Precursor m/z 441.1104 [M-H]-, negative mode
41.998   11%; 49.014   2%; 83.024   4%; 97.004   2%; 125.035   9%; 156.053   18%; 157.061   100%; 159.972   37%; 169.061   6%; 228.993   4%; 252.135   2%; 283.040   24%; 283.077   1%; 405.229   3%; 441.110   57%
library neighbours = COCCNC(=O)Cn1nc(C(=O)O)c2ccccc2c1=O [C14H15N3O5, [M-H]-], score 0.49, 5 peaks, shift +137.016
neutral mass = 442.1175
formula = C19H24Cl2N4O4
fragments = 83.024 C3H3N2O-; 41.998 CNO-
diagnostic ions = 41.998 = cyanate
rdbe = 9
smiles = C1CC(N2CC(=O)N(CCOC)C2=O)CCN1CC(=O)Nc1ccc(Cl)c(Cl)c1
instrument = Orbitrap ID-X
collision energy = merged NCE 20/45/60
